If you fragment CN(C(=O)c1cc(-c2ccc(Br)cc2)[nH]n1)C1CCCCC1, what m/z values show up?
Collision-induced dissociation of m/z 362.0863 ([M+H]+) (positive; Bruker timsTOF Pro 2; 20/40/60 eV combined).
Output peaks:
strong (>30%): 280.0092 248.9669
medium (5-30%): 362.0872 193.9607 114.0474
weak (<5%): 266.9775 261.9984 220.9713 192.9654
CCS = 182.3
